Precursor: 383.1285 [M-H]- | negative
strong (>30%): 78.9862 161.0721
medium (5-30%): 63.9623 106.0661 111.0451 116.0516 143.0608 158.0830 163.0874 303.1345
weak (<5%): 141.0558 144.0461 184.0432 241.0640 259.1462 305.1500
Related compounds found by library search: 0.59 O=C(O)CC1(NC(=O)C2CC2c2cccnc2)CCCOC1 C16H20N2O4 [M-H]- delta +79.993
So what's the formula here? C17H24N2O6S
Degree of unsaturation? 7
Functional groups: carboxylic acid, amide, aniline nitrogen, sulfonamide, benzene ring
Top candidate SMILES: Cc1ccccc1N(CC(=O)NC1(CC(=O)O)CCOCC1)S(C)(=O)=O
Which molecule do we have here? 2-(4-{2-[N-(2-methylphenyl)methanesulfonamido]acetamido}oxan-4-yl)acetic acid
Which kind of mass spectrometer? Bruker timsTOF Pro 2
Energy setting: 40 eV
CCS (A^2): 186.4
